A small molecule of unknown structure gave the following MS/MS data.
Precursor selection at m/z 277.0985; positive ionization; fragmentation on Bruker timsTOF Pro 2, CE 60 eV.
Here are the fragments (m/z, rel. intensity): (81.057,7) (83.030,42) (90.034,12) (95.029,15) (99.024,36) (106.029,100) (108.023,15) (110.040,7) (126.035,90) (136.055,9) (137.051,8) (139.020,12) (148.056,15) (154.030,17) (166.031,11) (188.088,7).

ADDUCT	[M+H]+
FRAGMENTS	154.030 C7H5FNO2+, 126.035 C6H5FNO+, 108.023 C6H3FN+, 106.029 C6H4NO+, 95.029 C6H4F+
FORMULA	C14H13FN2O3
RDBE	9
GROUPS	carboxylic acid; amide; nitrile; benzene ring; aryl fluoride
SMILES	c1cc(C(=O)O)cc(F)c1NC(=O)C1(C#N)CCCC1
NAME	4-(1-cyanocyclopentaneamido)-3-fluorobenzoic acid
